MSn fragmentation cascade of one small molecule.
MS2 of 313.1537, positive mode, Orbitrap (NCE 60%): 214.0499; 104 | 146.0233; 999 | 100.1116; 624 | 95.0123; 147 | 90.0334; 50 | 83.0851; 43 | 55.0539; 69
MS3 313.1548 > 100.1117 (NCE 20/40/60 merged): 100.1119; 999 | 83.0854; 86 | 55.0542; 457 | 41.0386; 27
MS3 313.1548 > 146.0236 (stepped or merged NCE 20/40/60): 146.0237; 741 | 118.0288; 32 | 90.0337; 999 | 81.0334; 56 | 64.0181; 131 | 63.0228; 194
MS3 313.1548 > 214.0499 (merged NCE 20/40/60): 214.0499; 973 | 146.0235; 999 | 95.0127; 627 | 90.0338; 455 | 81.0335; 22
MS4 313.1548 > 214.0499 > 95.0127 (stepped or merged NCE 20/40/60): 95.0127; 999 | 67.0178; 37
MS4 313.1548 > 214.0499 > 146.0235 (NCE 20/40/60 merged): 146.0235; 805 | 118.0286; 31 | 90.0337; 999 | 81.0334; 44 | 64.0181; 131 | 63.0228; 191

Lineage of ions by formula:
C18H21N2O3+ -(C12H7NO3)-> C6H14N+
C18H21N2O3+ -(C10H17NO)-> C8H4NO2+
C18H21N2O3+ -(C6H13N)-> C12H8NO3+ -(C7H5NO)-> C5H3O2+
C18H21N2O3+ -(C6H13N)-> C12H8NO3+ -(C4H4O)-> C8H4NO2+
Adduct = [M+H]+
Formula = C18H20N2O3
Smiles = c1ccc(NC(=O)c2ccco2)c(C(=O)N2CCCC(C)C2)c1
Name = N-{2-[(3-methylpiperidin-1-yl)carbonyl]phenyl}furan-2-carboxamide
